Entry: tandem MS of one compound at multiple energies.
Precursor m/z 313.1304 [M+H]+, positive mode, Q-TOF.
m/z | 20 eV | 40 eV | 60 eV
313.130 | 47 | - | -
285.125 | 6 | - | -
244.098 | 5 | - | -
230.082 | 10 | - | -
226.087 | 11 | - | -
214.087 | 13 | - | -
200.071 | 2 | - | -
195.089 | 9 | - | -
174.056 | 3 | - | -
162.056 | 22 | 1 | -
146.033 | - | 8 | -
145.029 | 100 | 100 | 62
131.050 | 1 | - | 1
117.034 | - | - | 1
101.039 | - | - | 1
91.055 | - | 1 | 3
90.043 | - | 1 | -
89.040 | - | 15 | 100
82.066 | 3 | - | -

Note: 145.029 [C9H5O2+] is the top peak at low CE, replaced by 89.040 [C7H5+] once the energy is high.
Q: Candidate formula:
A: C16H16N4O3
Q: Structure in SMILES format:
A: c1ccc2oc(C(=O)N3CCC(O)(Cn4ccnn4)C3)cc2c1
